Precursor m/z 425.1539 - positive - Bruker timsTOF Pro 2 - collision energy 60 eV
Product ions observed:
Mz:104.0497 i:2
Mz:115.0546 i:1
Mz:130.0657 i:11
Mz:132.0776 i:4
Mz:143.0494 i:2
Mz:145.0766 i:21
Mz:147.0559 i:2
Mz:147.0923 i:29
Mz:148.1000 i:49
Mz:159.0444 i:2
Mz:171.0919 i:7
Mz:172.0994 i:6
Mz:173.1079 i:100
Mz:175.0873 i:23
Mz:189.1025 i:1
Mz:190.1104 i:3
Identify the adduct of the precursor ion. [M+H]+. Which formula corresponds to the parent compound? C23H24N2O4S. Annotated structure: CCOc1ccc(S(=O)(=O)N2CCCc3cccc(NC(C)=O)c32)c2ccccc12.
